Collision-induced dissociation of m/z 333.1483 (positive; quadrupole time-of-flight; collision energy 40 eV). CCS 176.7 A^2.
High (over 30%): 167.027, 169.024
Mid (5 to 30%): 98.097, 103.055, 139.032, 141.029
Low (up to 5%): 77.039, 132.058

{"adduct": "[M+H]+", "neutral_mass": "332.1404", "fragments": "167.027 C9H8ClO+, 139.032 C8H8Cl+, 98.097 C6H12N+", "formula": "C17H21ClN4O", "smiles": "C1CC(Cn2ccnn2)CCN1Cc1cc(Cl)cc2c1OCC2"}
